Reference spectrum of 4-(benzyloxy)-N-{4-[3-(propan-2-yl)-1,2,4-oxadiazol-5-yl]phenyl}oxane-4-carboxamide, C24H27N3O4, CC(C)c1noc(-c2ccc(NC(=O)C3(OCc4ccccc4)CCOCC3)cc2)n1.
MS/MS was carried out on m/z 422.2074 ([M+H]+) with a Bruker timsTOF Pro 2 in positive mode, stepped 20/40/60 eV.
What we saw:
tall (over 30%): 202.087 [C12H12NO2+]	422.208 [C24H28N3O4+] | medium (5 to 30%): 91.055 [C7H7+]	120.045 [C7H6NO+]	146.025	230.084 [C13H12NO3+]	286.156 [C16H20N3O2+]	338.139
